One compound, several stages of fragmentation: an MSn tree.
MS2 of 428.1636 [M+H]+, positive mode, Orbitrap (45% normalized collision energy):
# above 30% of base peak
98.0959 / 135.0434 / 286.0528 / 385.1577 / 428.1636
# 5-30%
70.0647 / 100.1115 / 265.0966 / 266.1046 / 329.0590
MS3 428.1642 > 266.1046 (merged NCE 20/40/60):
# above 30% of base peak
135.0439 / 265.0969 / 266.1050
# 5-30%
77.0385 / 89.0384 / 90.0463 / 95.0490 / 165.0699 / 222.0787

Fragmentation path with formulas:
C22H26N3O4S+ -(C6H12NO2S)-> C16H14N2O2+
{"formula": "C22H25N3O4S", "smiles": "COc1ccc(-c2nnc(-c3ccc(C)c(S(=O)(=O)N4CCCCCC4)c3)o2)cc1", "name": "1-{5-[5-(4-METHOXYPHENYL)-1,3,4-OXADIAZOL-2-YL]-2-METHYLBENZENESULFONYL}AZEPANE"}
